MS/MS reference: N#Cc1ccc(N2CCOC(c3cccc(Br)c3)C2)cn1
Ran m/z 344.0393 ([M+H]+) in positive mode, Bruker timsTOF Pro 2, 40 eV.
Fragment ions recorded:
| mass/charge | I(rel) | assignment |
| ---: | ---: | ---: |
| 146.072 | 1.000 | C8H8N3+ |
| 132.056 | 0.724 | C7H6N3+ |
| 344.040 | 0.439 | C16H15BrN3O+ |
| 119.061 | 0.392 | C7H7N2+ |
| 182.945 | 0.328 | C7H4BrO+ |
| 104.063 | 0.300 | C8H8+ |
| 194.084 | 0.276 |  |
| 193.076 | 0.268 |  |
CCS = 175.7
